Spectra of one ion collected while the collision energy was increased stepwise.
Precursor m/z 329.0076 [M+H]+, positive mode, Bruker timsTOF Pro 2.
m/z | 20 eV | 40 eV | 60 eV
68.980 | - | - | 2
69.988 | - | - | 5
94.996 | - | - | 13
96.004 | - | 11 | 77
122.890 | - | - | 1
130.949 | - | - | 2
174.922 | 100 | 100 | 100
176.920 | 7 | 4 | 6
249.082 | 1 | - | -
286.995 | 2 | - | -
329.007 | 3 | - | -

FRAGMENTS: 174.922 C5H4BrS+; 96.004 C5H4S+; 94.996 C5H3S+
FORMULA: C11H13BrN4OS
SMILES: n1nc(CN(C)C(C)=O)cn1Cc1ccc(Br)s1
